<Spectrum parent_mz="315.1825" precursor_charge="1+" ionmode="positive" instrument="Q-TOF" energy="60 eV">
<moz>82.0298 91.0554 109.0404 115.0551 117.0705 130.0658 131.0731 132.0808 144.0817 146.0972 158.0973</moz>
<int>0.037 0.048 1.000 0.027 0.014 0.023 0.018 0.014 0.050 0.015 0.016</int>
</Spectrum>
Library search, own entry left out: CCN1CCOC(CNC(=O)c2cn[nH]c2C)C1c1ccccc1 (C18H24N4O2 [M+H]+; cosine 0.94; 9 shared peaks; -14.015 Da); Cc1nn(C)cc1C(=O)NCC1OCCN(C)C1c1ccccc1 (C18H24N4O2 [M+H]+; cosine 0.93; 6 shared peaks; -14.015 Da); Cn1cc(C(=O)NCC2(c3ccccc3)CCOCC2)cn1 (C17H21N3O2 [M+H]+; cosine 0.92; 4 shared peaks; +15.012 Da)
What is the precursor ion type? [M+H]+
Monoisotopic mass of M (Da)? 314.1743
Formula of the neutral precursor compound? C17H22N4O2
Diagnostic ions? 91.0554 = benzyl/tropylium
Predicted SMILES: Cc1[nH]ncc1C(=O)NCC1OCCN(C)C1c1ccccc1
